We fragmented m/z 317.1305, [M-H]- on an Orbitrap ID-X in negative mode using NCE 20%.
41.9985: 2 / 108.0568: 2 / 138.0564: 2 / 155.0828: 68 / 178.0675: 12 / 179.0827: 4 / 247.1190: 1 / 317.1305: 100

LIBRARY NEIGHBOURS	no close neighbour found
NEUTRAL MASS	318.1380
FORMULA	C17H19FN2O3
FRAGMENTS	178.0675 C10H9FNO-, 155.0828 C7H11N2O2-
SMILES	Cc1c(CNC(=O)C2CCN(C)C(=O)C2)oc2ccc(F)cc12
